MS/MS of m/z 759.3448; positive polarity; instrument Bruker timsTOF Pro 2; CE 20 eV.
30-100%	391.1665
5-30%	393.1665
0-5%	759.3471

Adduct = [2M+Na]+
Formula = C18H28N2O4S
Rdbe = 6
